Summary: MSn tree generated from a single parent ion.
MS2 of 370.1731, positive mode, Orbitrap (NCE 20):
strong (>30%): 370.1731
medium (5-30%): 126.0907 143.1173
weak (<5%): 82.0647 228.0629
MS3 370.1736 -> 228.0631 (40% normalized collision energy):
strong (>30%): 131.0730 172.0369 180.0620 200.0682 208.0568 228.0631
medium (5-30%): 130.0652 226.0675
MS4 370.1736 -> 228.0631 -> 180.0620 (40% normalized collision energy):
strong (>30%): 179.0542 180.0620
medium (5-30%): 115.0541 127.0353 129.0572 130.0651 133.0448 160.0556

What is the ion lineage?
C18H23F3N3O2+ -(C7H14N2O)-> C11H9F3NO+ -(CHFO)-> C10H8F2N+
1. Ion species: [M+H]+
2. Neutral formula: C18H22F3N3O2
3. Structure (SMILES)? O=C(CCC1CCNC1)NC1CC(=O)N(c2cccc(C(F)(F)F)c2)C1
4. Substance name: N-{5-oxo-1-[3-(trifluoromethyl)phenyl]pyrrolidin-3-yl}-3-(pyrrolidin-3-yl)propanamide
